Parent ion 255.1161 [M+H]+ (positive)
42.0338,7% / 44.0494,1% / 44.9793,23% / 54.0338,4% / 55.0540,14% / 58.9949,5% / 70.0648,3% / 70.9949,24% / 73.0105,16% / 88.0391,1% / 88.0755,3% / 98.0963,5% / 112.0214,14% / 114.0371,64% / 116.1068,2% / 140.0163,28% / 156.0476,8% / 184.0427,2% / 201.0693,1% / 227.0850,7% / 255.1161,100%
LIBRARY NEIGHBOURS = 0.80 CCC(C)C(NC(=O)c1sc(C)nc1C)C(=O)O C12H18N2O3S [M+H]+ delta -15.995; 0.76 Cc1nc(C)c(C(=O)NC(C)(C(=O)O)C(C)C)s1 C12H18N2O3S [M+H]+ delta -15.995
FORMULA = C12H18N2O2S
PRECURSOR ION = C12H19N2O2S+
SMILES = OCCN(C(=O)c1sc(C)nc1C)C1CCC1
INSTRUMENT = Orbitrap ID-X, MSn scans merged into one pseudo-MS2
COLLISION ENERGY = merged NCE 20/40/45/60
